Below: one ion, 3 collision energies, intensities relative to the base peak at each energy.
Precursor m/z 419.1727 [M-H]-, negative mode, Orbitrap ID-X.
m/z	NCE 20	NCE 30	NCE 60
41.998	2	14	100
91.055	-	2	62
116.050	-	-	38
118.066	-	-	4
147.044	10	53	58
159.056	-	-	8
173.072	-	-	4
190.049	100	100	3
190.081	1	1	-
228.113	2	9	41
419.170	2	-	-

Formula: C23H24N4O4
Smiles: O=C(O)C(Cc1ccccc1)NC(=O)N1CCN(C(=O)c2cc3ccccc3[nH]2)CC1
